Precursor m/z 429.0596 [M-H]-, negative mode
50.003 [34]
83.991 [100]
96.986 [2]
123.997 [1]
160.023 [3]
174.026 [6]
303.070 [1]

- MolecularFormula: C21H14N6OS2
- Interpreted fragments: 160.023 C9H6NS-, 83.991 C3H2NS-
- Neutral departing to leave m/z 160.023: C12H7N5OS
- Top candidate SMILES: O=c1c(N=Nc2nccs2)c(-c2ccccc2)[nH]n1-c1nc(-c2ccccc2)cs1
- Compound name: BTSA1
- Instrument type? Orbitrap ID-X
- CE: NCE 45%
